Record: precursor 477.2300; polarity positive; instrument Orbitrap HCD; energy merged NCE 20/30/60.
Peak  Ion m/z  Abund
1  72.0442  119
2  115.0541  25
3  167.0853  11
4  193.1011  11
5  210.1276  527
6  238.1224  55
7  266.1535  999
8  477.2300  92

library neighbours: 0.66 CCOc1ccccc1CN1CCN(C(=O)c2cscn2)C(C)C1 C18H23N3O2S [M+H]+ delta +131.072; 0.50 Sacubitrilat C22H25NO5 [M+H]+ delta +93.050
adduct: [M+H]+
candidate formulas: C29H33ClN2O2 (-0.7 ppm), C15H38ClN8O3PS (+2.8 ppm), C19H40Cl2FN4O2P (-4.8 ppm); 111 CHNOPSFCl formulas within 5 ppm
formula: C29H33ClN2O2
precursor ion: C29H34ClN2O2+
smiles: CN(C)C(=O)C(CCN1CCC(O)(c2ccc(Cl)cc2)CC1)(c1ccccc1)c1ccccc1
name: loperamide
